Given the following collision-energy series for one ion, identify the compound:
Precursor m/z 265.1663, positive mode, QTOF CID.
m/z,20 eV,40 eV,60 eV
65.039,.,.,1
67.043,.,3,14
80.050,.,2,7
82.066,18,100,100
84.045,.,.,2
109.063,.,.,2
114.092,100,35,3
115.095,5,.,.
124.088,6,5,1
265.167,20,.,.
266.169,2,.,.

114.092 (C6H12NO+) dominates at low energy and 82.066 (C5H8N+) at high energy.
1. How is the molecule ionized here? [M+H]+
2. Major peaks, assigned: 114.092 C6H12NO+; 82.066 C5H8N+; 67.043 C4H5N+
3. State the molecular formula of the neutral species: C13H20N4O2
4. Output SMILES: CCc1ncc(NC(=O)C2CC(OC)CN2C)cn1
